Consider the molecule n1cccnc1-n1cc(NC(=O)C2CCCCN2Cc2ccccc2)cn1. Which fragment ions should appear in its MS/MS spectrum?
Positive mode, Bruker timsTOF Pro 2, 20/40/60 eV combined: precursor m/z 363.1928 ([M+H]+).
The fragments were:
174.1283 (100) (C12H16N+)
91.0549 (86) (C7H7+)
363.1935 (47) (C20H23N6O+)
252.1250 (10)
84.0814 (6) (C5H10N+)
Ion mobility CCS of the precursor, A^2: 191.8
